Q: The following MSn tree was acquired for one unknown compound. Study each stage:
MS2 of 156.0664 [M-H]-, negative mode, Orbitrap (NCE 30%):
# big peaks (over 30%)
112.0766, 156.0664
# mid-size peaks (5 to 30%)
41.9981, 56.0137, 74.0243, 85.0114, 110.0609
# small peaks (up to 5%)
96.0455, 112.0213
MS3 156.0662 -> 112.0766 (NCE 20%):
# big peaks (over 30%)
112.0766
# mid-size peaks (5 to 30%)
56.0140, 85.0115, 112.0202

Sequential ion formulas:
C7H10NO3- -(CO2)-> C6H10NO-
Formula	C7H11NO3
Smiles	C1(C)CC1C(=O)NCC(=O)O
